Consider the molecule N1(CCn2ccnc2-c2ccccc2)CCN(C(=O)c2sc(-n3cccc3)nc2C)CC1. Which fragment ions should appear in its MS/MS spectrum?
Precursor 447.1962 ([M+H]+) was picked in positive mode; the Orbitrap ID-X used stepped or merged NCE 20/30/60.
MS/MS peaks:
119.0604:4[C7H7N2+] 122.0059:10 163.0325:36[C8H7N2S+] 191.0273:96[C9H7N2OS+] 260.0852:3[C13H14N3OS+] 303.1272:100[C15H19N4OS+] 447.1956:17[C24H27N6OS+]
